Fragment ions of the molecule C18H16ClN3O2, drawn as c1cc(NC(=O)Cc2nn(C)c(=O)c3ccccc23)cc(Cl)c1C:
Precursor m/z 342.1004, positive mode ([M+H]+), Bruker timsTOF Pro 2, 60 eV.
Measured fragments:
146.060 100 C9H8NO+
145.052 44
155.061 32 C10H7N2+
116.050 31 C8H6N+
103.055 26
91.054 26 C7H7+
117.058 25 C8H7N+
128.050 25 C9H6N+
118.065 18 C8H8N+
173.071 16 C10H9N2O+
144.045 15 C9H6NO+
145.077 13 C9H9N2+
89.039 12 C7H5+
130.029 10 C8H4NO+
102.046 10
77.039 8 C6H5+
Collision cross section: 182.4
